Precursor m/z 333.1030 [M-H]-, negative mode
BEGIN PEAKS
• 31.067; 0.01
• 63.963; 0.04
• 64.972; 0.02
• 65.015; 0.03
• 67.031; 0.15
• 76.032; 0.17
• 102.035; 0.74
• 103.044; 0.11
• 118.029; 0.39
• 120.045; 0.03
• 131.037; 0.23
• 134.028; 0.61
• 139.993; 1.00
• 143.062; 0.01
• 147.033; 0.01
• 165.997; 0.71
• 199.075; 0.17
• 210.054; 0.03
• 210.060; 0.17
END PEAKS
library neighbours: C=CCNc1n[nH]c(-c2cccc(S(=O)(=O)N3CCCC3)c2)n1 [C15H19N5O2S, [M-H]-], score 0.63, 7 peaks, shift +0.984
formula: C15H18N4O3S
precursor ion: C15H17N4O3S-
fragments: 210.060 C10H12NO2S-; 165.997 C7H4NO2S-; 134.028 C4H8NO2S-; 102.035 C7H4N-; 76.032 C6H4-
smiles: [nH]1ccc(C(=O)NCc2ccc(S(=O)(=O)N3CCCC3)cc2)n1
instrument: Bruker timsTOF Pro 2
collision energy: 60 eV
ccs: 174.1
